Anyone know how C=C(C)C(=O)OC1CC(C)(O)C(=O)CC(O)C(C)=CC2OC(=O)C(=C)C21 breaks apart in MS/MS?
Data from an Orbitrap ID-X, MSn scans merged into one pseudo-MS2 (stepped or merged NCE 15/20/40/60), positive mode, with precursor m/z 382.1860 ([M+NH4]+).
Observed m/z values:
43.0179 39 C2H3O+
95.0490 25
128.0621 36
145.1013 53
169.1014 28
171.1170 53
187.1120 40 C13H15O+
215.1071 100 C14H15O2+
233.1176 35 C14H17O3+
243.1019 30 C15H15O3+
261.1122 52 C15H17O4+
279.1231 43 C15H19O5+
